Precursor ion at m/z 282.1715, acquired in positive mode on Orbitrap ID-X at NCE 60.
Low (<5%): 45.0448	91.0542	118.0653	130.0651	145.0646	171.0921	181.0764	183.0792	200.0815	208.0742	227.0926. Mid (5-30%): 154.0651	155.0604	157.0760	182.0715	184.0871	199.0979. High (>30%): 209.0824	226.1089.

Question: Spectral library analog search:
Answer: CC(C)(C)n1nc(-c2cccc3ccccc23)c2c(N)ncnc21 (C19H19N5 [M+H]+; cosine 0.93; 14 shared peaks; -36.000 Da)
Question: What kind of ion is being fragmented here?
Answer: [M+H]+
Question: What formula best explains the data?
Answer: C16H19N5
Question: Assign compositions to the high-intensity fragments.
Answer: 226.1089 C12H12N5+; 209.0824 C12H9N4+
Question: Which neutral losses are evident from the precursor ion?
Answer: C4H8 (butene) to 226.1089
Question: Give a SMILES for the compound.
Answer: Cc1ccc(-c2nn(C(C)(C)C)c3ncnc(N)c23)cc1
